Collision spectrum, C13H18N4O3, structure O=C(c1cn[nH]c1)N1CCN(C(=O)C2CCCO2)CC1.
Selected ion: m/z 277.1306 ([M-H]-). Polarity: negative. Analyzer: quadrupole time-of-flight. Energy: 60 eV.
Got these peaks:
m/z 207.0889, 8 C9H11N4O2-; 177.0772, 96 C8H9N4O-; 162.0687, 9 C8H8N3O-; 150.0667, 52 C7H8N3O-; 148.0508, 11 C7H6N3O-; 136.0511, 48 C6H6N3O-; 134.0359, 16 C6H4N3O-; 122.0355, 35 C5H4N3O-; 121.0414, 6 C6H5N2O-; 114.0543, 31; 96.0460, 11 C5H6NO-; 94.0180, 100 C4H2N2O-; 93.0084, 5 C4HN2O-; 92.0494, 5 C6H6N-; 84.0457, 23 C4H6NO-; 79.0303, 7 C4H3N2-; 67.0301, 22 C3H3N2-; 66.0226, 12 C3H2N2-; 65.9986, 4 C3NO-; 65.0152, 15 C3HN2-
Collision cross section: 173.5
